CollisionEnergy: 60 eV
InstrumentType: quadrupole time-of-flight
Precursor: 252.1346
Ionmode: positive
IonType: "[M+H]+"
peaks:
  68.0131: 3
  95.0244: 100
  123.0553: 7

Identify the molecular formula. C12H17N3O3. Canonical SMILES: C1N(C(=O)c2cnn(CC)c2)CCC1(C)C(=O)O.
